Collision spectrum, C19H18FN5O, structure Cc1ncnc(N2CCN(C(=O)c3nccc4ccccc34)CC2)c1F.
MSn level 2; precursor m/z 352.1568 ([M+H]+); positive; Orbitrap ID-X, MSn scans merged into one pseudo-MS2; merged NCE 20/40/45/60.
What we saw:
{51.023, 0.13}|{75.023, 0.22}|{91.054, 0.07}|{95.049, 0.10}|{127.066, 0.07}|{128.049, 0.51}|{129.045, 0.14}|{146.060, 1.00}|{154.077, 0.48}|{199.087, 0.10}|{225.102, 0.06}|{352.156, 0.64}
